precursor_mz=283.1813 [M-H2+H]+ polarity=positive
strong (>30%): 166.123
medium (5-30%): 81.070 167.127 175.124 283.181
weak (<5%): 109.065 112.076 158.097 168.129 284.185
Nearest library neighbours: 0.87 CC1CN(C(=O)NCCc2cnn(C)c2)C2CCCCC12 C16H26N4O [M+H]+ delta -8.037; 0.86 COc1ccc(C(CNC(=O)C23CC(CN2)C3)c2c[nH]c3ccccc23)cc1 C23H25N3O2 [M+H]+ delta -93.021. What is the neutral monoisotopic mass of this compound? 284.1889. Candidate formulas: C18H24N2O (+2.9 ppm), C16H29O2P (-3.0 ppm), C8H22F2N8O (+4.3 ppm), C15H28N2OS (-9.0 ppm); 11 CHNOPSFCl formulas within 10 ppm. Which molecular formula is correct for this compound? C18H24N2O. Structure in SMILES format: CC(CNC(=O)C1CC=CCC1)N1CCc2ccccc21. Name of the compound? N-[2-(2,3-dihydro-1H-indol-1-yl)propyl]cyclohex-3-ene-1-carboxamide. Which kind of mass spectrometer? Bruker timsTOF Pro 2. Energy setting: 20 eV. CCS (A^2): 164.9.
